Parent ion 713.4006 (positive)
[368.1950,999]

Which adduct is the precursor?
[2M+Na]+
What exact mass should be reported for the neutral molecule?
345.2052
Neutral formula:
C19H27N3O3
What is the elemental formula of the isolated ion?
C38H54N6NaO6+
Annotate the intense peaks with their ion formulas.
368.1950 C19H27N3NaO3+
Deduced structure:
CCC(C)C(C)(O)CNC(=O)CCCc1nc2ccccc2c(=O)[nH]1
Instrument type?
Bruker timsTOF Pro 2
Collision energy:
20/40/60 eV combined
CCS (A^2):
252.7
